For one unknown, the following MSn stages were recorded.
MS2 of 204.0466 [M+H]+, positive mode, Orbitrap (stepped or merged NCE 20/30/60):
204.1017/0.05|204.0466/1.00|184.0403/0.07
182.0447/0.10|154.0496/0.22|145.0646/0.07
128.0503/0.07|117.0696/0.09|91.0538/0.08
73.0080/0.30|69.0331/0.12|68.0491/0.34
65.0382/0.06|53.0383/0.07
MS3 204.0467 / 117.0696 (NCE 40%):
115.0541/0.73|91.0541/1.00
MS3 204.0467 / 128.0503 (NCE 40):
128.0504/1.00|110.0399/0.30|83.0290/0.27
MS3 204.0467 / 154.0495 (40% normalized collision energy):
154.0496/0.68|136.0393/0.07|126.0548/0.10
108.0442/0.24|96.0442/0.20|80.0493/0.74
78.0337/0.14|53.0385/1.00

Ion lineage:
C8H8F2NO3+, minus C2HFO2 gives C6H7FNO+
C8H8F2NO3+, minus CF2 gives C7H8NO3+
Q: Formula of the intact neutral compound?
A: C8H7F2NO3
Q: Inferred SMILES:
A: O=C(O)c1oc(C2CC2)nc1C(F)F
